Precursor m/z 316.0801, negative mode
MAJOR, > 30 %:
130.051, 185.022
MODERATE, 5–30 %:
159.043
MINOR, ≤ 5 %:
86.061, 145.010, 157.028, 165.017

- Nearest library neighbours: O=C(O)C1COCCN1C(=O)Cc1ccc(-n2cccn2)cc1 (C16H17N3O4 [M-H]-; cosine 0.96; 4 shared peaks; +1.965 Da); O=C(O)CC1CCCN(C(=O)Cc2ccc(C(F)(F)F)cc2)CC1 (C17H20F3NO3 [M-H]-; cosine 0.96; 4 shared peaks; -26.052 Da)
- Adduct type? [M-H]-
- Identify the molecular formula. C14H14F3NO4
- Can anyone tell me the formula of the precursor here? C14H13F3NO4-
- Rings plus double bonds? 7
- 2D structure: O1CCN(C(=O)Cc2ccc(C(F)(F)F)cc2)C(C(=O)O)C1
- Instrument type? Bruker timsTOF Pro 2
- Which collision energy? 40 eV
- Collision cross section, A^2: 170.7
